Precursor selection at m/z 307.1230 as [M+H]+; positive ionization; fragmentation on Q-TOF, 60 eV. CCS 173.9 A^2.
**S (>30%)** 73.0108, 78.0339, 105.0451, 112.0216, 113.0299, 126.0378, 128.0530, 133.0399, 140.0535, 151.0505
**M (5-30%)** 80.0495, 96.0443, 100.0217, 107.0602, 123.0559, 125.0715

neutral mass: 306.1150
formula: C14H18N4O2S
rdbe: 8
groups: urea; pyridine; thiazole
smiles: Cc1cnc(C(C)CNC(=O)Nc2c[nH]c(=O)c(C)c2)s1
